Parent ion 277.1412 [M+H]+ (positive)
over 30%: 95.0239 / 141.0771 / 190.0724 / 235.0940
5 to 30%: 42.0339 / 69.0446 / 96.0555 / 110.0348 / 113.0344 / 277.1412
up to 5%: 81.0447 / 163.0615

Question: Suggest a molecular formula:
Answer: C12H16N6O2
Question: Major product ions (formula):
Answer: 235.0940 C9H11N6O2+, 190.0724 C8H8N5O+, 141.0771 C5H9N4O+, 110.0348 C4H4N3O+, 96.0555 C4H6N3+, 95.0239 C4H3N2O+, 69.0446 C3H5N2+, 42.0339 C2H4N+
Question: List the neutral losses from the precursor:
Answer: C3H6 (propene) to 235.0940
Question: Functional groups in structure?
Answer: amide, pyrazole
Question: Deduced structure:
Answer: O=C(Nc1cnn(CC(N)=O)c1)c1ccnn1C(C)C
Question: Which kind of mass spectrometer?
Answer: Orbitrap ID-X, MSn scans merged into one pseudo-MS2
Question: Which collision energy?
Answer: NCE 15/20/40/60 merged
